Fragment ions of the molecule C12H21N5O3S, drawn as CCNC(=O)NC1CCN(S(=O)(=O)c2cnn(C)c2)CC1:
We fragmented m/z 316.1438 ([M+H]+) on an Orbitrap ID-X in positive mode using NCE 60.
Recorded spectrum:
42.034  11 "C2H4N+"
46.065  8 "C2H8N+"
82.065  4 "C5H8N+"
97.040  12 "C4H5N2O+"
109.051  4
145.007  100 "C4H5N2O2S+"
